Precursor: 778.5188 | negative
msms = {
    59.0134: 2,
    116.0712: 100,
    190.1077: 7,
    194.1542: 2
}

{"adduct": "[M+HCOO]-", "formula": "C41H71N3O8", "class": "Organic oxygen compounds / Organooxygen compounds", "name": "Tildipirosin", "smiles": "C(C1C=C(C)C=CC(=O)C(C)CC(CCN2CCCCC2)C(OC2OC(C)C(O)C(N(C)C)C2O)C(C)C(O)CC(=O)OC1CC)N1CCCCC1", "instrument": "Orbitrap ID-X", "collision_energy": "NCE 20"}
